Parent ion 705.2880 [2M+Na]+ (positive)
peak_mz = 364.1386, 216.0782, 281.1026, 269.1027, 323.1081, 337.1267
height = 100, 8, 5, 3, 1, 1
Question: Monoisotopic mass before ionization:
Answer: 341.1488
Question: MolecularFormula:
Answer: C17H19N5O3
Question: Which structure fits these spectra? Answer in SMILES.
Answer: Cc1cc(CN(C)C(=O)c2cc(C3CC3)nc3c2c(=O)[nH]n3C)no1
Question: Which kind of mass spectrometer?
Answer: Bruker timsTOF Pro 2
Question: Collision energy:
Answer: 60 eV
Question: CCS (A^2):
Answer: 245.7
